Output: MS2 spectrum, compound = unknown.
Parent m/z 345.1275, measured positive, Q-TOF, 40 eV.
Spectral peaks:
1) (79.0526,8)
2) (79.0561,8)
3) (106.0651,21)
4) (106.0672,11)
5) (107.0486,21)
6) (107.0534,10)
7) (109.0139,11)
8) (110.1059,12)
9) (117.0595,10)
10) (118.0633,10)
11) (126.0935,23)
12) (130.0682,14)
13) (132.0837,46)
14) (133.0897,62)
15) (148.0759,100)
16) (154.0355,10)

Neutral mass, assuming [M+H]+: 345.1275 - 1.0073 = 344.1202 Da.
Of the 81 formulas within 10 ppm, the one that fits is C18H20N2O3S (+2.2 ppm, RDBE 10).
The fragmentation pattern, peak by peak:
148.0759 C9H10NO+, loss of C9H11NO2S
133.0897 C9H11N+, loss of C9H10NO3S
118.0633 C8H8N+, loss of C10H13NO3S
106.0651 C7H8N+, loss of C11H13NO3S
79.0526 C6H7+, loss of C12H14N2O3S
Cleavage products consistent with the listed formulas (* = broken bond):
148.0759 *c1ccc(C)c(NC(C)=O)c1
133.0897 *NC1CC1c1ccccc1
106.0651 *Nc1cc(*)ccc1C
79.0526 *c1ccccc1
Everything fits N-{2-methyl-5-[(2-phenylcyclopropyl)sulfamoyl]phenyl}acetamide, C18H20N2O3S, SMILES CC(=O)Nc1cc(S(=O)(=O)NC2CC2c2ccccc2)ccc1C.
